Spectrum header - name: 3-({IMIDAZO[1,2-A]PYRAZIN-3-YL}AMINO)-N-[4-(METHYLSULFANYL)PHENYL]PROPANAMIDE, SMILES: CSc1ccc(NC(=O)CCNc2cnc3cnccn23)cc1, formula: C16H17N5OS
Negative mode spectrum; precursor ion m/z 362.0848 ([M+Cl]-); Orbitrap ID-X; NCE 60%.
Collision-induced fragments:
# Ion m/z,Rel. Int.
66.034,5.8
123.014,100.0
138.037,66.7
